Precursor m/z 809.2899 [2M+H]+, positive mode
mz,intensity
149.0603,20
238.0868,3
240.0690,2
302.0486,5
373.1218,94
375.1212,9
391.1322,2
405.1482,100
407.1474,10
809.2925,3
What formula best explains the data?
C20H24N2O5S
Fragment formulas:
405.1482 C20H25N2O5S+, 373.1218 C19H21N2O4S+, 302.0486 C15H12NO4S+, 238.0868 C15H12NO2+, 149.0603 C9H9O2+
Compound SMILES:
CCN(CC)S(=O)(=O)c1cccc(C(=O)NCc2ccc(C(=O)OC)cc2)c1
Instrument:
Bruker timsTOF Pro 2
Energy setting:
20/40/60 eV combined
Collision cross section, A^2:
263.5
